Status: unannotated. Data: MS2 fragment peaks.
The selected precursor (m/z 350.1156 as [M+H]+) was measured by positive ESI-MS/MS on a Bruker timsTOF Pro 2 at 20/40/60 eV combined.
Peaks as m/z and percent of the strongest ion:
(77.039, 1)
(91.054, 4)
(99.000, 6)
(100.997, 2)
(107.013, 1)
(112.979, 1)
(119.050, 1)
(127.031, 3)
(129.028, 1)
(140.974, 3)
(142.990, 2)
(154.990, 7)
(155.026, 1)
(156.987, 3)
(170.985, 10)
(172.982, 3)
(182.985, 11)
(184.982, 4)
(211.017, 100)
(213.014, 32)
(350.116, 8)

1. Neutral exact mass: 349.1081
2. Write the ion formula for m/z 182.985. C8H4ClO3+
3. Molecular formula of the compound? C18H20ClNO4
4. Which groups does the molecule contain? amide; benzene ring; aryl chloride; alkyne
5. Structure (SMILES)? C1COCCC1C(C#C)NC(=O)c1cc(Cl)c2c(c1)OCCCO2
6. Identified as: 9-chloro-N-[1-(oxan-4-yl)prop-2-yn-1-yl]-3,4-dihydro-2H-1,5-benzodioxepine-7-carboxamide
